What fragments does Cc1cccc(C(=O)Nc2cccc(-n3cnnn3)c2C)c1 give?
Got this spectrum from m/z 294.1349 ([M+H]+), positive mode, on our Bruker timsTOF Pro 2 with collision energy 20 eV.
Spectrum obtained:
mz 294.1354 intens 40 / mz 266.1280 intens 9 / mz 248.1189 intens 8 / mz 174.0667 intens 8 / mz 146.0717 intens 21 / mz 131.0607 intens 9 / mz 119.0496 intens 100 / mz 91.0547 intens 11
